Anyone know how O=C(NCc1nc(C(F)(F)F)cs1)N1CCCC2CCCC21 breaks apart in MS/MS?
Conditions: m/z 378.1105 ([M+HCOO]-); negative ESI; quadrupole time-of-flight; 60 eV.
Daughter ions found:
- dominant [> 30 %]: 81.9751 [C3NS-]
- intermediate [5–30 %]: 151.9790 [C4HF3NS-] 131.9721 [C4F2NS-] 87.9984
- minor [≤ 5 %]: 152.0181
